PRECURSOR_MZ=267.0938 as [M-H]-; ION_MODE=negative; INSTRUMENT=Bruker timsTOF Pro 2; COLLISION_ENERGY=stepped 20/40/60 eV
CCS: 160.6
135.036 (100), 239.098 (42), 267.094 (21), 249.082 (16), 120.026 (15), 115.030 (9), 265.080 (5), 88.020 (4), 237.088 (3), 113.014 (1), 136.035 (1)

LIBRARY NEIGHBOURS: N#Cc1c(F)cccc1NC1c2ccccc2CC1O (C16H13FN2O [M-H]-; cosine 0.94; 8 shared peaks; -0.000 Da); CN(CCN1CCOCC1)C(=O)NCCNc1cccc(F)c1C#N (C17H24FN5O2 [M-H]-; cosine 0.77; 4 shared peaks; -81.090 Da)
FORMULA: C16H13FN2O
PRECURSOR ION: C16H12FN2O-
GROUPS: alcohol, aniline nitrogen, nitrile, benzene ring, aryl fluoride
SMILES: N#Cc1cc(F)ccc1NC1c2ccccc2CC1O
